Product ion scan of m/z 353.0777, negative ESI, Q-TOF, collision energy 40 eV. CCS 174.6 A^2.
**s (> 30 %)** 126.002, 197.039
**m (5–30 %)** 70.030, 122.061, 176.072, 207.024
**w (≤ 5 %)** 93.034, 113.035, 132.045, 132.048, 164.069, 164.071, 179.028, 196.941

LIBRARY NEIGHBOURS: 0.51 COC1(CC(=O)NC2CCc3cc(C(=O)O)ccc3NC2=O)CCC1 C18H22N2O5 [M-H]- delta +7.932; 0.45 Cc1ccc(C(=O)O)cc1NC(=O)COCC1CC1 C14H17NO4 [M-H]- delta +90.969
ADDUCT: [M-H]-
CANDIDATE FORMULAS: C16H16F2N2O3S (0.0 ppm), C12H20Cl2N4O4 (-3.3 ppm), C10H18F4N2O5S (-6.4 ppm), C9H17ClFN8O2P (-9.9 ppm); 122 CHNOPSFCl formulas within 10 ppm
FORMULA: C16H16F2N2O3S
SMILES: O=C(CCNC(=O)c1ccsc1)NCc1ccccc1OC(F)F
NAME: N-{[2-(difluoromethoxy)phenyl]methyl}-3-[(thiophen-3-yl)formamido]propanamide
